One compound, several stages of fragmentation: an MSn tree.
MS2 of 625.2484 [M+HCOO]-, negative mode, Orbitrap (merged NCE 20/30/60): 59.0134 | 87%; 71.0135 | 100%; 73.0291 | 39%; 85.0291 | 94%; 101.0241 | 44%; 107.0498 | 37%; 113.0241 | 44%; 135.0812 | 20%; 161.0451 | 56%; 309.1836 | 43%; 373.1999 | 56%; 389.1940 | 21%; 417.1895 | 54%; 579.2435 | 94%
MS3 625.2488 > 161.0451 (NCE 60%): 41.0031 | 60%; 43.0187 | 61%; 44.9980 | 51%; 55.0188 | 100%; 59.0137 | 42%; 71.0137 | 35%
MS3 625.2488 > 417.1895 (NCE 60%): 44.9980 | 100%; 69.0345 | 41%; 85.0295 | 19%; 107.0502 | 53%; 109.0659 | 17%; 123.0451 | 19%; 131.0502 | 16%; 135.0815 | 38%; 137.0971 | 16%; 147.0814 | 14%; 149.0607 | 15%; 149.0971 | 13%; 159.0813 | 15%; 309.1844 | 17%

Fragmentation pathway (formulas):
C30H41O14- -(C24H32O9)-> C6H9O5-
C30H41O14- -(C7H12O7)-> C23H29O7-
formula	C29H40O12
class	Steroidal glycosides
smiles	CC12CCC3C(CCC4(OC5OC(CO)C(O)C(O)C5O)C5OC5CCC34O)C1(O)CC(O)C2c1ccc(=O)oc1
